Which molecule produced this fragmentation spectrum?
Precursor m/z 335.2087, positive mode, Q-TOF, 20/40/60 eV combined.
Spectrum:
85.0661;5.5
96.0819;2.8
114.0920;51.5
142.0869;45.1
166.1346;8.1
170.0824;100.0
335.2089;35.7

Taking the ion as [M+H]+, the neutral mass is 335.2087 - 1.0073 = 334.2014 Da.
10 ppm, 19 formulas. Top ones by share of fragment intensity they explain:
C14H27FN4O4 -0.6 ppm, 100%
C10H26N10OS +0.7 ppm, 100%
C15H31N2O4P -2.2 ppm, 100%
C17H26N4O3 +2.8 ppm, 100%
C11H27N8O2P +5.9 ppm, 100%
Rather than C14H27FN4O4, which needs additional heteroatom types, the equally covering C17H26N4O3 is selected (+2.8 ppm, RDBE 7).
The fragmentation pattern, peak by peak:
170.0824 C8H12NO3+, loss of C9H15N3
166.1346 C9H16N3+, loss of C8H11NO3
142.0869 C7H12NO2+, loss of C10H15N3O
114.0920 C6H12NO+, loss of C11H15N3O2
85.0661 C5H9O+, loss of C12H18N4O2
Annotated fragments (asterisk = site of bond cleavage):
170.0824 *C(=O)CN1CCCCC(O)C1=O
166.1346 *Nc1cnn(C2CCCC2)c1C
142.0869 *CN1CCCCC(O)C1=O
85.0661 *CCCCC(*)O
Pretty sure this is N-(1-cyclopentyl-5-methyl-1H-pyrazol-4-yl)-2-(3-hydroxy-2-oxoazepan-1-yl)acetamide, C17H26N4O3, SMILES Cc1c(NC(=O)CN2CCCCC(O)C2=O)cnn1C1CCCC1.
